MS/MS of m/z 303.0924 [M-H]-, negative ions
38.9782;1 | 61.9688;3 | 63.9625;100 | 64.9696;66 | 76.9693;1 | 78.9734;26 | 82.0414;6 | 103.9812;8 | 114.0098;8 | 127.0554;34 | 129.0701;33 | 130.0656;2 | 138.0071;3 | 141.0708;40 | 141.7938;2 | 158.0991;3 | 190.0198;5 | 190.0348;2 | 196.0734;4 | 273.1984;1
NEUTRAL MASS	304.0994
CANDIDATE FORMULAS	C14H16N4O2S (+0.9 ppm), C9H19F2N2O5P (-0.9 ppm), C16H14F2N2O2 (-8.7 ppm); 51 CHNOPSFCl formulas within 10 ppm
FORMULA	C14H16N4O2S
PRECURSOR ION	C14H15N4O2S-
SMILES	Cn1nncc1S(=O)(=O)NC1C2CCc3ccccc3C21
INSTRUMENT	Bruker timsTOF Pro 2
COLLISION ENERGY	60 eV
CCS	167.9
